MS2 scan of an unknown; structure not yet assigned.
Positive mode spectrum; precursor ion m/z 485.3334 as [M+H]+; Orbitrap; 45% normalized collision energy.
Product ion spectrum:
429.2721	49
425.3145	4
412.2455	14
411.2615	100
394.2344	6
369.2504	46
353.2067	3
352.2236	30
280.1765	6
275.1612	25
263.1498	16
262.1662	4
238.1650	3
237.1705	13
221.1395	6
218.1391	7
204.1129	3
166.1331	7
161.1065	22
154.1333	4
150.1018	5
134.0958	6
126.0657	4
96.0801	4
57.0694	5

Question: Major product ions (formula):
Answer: 429.2721 C21H33N8O2+; 412.2455 C21H30N7O2+; 411.2615 C21H31N8O+; 369.2504 C19H29N8+; 352.2236 C19H26N7+; 275.1612 C13H19N6O+; 237.1705 C12H21N4O+; 161.1065 C10H13N2+
Question: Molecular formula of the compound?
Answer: C25H40N8O2
Question: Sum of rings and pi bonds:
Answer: 10
Question: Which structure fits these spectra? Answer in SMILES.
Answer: C1CC(N2CCC(Nc3ncnc4cc(C(C)(C)C)nn34)C2=O)C(NC(C)=O)CC1NC(C)(C)C
